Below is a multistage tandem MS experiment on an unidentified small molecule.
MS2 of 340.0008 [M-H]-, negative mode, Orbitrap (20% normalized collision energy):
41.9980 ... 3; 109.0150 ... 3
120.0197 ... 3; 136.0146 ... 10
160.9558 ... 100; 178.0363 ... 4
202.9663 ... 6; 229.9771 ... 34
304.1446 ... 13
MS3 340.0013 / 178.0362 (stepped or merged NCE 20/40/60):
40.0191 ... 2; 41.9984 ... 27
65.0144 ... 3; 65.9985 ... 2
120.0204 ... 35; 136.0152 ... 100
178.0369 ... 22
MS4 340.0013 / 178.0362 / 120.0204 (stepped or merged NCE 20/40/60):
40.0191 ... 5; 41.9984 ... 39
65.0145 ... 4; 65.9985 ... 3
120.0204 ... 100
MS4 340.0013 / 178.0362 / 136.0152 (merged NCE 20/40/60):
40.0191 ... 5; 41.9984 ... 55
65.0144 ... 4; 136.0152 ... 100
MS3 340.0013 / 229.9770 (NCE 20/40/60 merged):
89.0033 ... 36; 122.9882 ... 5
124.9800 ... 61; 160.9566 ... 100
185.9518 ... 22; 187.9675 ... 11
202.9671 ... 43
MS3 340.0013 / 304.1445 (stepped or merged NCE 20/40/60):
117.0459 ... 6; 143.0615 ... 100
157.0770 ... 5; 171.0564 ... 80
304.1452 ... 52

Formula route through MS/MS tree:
C12H8Cl2N5O3-, minus C6H4Cl2O gives C6H4N5O2-, minus CH2N2O gives C5H2N3O-
C12H8Cl2N5O3-, minus C6H4Cl2O gives C6H4N5O2-, minus CH2N2 gives C5H2N3O2-
Q: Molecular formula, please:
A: C12H9Cl2N5O3
Q: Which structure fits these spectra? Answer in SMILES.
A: CC(Oc1ccc(Cl)cc1Cl)c1nc(-c2nonc2N)no1
Q: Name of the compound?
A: 4-{5-[1-(2,4-dichlorophenoxy)ethyl]-1,2,4-oxadiazol-3-yl}-1,2,5-oxadiazol-3-amine
